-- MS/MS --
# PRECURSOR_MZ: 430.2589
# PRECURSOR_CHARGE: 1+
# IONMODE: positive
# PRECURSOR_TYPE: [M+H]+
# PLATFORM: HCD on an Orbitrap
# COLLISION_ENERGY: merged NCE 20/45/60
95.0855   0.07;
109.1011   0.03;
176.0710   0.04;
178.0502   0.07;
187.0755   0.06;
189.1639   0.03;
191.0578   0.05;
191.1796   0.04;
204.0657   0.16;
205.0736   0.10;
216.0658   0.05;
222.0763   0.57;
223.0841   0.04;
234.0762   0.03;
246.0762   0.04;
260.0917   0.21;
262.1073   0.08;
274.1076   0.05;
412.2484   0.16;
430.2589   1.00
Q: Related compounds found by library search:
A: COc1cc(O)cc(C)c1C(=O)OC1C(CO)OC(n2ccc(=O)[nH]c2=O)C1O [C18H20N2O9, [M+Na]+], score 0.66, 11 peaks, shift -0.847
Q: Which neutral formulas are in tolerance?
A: C25H35NO5 (+0.2 ppm), C16H37F2N7S2 (-0.9 ppm), C19H41Cl2N3O3 (-2.0 ppm); 30 CHNOPSFCl formulas within 5 ppm
Q: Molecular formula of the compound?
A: C25H35NO5
Q: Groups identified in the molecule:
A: lactam, phenol, alcohol, benzene ring
Q: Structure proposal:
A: c12c(O)cc3c(c1OC1(C2)C(C)CCC2C(C)(C)C(O)CCC21C)CN(CCO)C3=O
Q: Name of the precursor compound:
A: Stachybotramide
Q: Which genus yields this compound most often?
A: Stachybotrys
